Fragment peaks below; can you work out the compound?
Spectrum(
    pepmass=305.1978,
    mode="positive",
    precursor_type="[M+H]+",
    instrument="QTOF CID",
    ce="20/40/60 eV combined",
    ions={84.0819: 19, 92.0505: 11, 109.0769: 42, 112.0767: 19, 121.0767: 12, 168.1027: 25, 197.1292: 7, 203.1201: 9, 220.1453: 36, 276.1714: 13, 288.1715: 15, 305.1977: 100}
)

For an [M+H]+ ion, the uncharged species has mass 305.1978 - 1.0073 = 304.1905 Da.
Candidates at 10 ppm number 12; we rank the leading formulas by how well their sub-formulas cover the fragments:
C16H24N4O2 +2.0 ppm, 81%
C9H21FN10O +7.0 ppm, 71%
C13H25FN4O3 -1.8 ppm, 68%
C9H24N10S -0.3 ppm, 59%
C11H25ClN8 +4.8 ppm, 59%
Since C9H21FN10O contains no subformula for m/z 168.1027, and C16H24N4O2 yields C9H14NO2+, the latter is preferred.
Highest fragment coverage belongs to C16H24N4O2, which deviates by +2.0 ppm and has RDBE 7.
Observed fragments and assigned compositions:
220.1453 C12H18N3O+, loss of C4H7NO
168.1027 C9H14NO2+, loss of C7H11N3
112.0767 C6H10NO+, loss of C10H15N3O
109.0769 C6H9N2+, loss of C10H16N2O2
84.0819 C5H10N+, loss of C11H15N3O2; tetrahydropyridinium (piperidine type)
Substructures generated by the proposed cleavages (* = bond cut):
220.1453 *N1CCCC(C(=O)Nc2cccc(C)n2)C1
168.1027 *C(=O)C1CCCN(C(=O)C(*)C)C1
109.0769 *Nc1cccc(C)n1
84.0819 *C1CCCN(*)C1
ID: Cc1cccc(NC(=O)C2CCCN(C(=O)C(C)CN)C2)n1  FORMULA: C16H24N4O2
